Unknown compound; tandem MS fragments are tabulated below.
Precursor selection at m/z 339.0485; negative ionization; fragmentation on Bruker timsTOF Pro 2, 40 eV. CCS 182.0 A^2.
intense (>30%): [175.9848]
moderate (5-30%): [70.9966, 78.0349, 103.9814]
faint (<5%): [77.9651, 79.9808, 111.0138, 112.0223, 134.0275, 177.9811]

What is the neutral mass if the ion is [M-H]-? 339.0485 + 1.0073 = 340.0558 Da.
Tolerance 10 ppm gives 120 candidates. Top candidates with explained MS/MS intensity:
C12H10F2N6O2S +1.1 ppm, 100%
C11H17FN2O5S2 -1.5 ppm, 100%
C14H16N2O4S2 +1.8 ppm, 100%
Fragment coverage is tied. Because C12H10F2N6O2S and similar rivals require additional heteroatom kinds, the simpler C14H16N2O4S2 is chosen (+1.8 ppm; RDBE 8).
Observed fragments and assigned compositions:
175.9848 C5H6NO2S2-, loss of C9H9NO2
79.9808 H2NO2S-, loss of C14H13NO2S
78.0349 C5H4N-, loss of C9H11NO4S2
77.9651 NO2S-, loss of C14H15NO2S
Parts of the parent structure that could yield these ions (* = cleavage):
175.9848 *c1sc(S(N)(=O)=O)cc1C
79.9808 *S(N)(=O)=O
77.9651 *S(N)(=O)=O
In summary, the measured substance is c1(OCC)ccccc1NC(=O)c1sc(S(N)(=O)=O)cc1C, of composition C14H16N2O4S2.
